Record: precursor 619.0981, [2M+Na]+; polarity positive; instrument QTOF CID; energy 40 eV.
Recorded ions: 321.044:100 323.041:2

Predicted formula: C13H15ClN2O2S.
